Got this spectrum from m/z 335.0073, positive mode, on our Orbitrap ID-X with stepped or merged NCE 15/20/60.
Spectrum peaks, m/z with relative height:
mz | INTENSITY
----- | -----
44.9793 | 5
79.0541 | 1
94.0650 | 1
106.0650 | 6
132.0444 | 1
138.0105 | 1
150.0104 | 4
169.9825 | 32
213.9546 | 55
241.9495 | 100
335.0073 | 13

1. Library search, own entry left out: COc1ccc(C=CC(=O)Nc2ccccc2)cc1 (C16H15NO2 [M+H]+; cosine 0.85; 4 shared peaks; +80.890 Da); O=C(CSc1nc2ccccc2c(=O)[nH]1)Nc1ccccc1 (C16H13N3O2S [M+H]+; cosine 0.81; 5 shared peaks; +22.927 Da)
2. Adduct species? [M+H]+
3. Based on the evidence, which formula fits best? C15H11ClN2OS2
4. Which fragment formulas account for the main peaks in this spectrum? 241.9495 C9H5ClNOS2+; 213.9546 C8H5ClNS2+; 169.9825 C7H5ClNS+
5. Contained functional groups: amide, thioether, benzene ring, thiazole, aryl chloride
6. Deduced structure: O=C(CSc1nc2cc(Cl)ccc2s1)Nc1ccccc1
